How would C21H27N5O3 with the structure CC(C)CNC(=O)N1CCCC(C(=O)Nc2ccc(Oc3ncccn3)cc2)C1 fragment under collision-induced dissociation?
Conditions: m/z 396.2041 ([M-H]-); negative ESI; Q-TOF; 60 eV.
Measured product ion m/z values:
81.034 4 C5H5O-
83.051 8 C5H7O-
95.025 29 C4H3N2O-
106.030 6 C6H4NO-
107.038 29
134.025 46 C7H4NO2-
158.072 9 C9H8N3-
159.055 3
186.068 100 C10H8N3O-
218.105 3
297.136 12 C16H17N4O2-
Ion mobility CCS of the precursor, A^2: 201.5
